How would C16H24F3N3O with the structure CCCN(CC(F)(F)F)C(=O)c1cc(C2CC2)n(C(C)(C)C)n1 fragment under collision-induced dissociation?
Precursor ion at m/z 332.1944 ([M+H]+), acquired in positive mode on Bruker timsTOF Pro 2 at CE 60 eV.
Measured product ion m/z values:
ions = [(77.039, 78), (79.018, 2), (79.055, 3), (80.050, 6), (81.045, 2), (135.056, 100)]
Ion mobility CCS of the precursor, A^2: 177.6
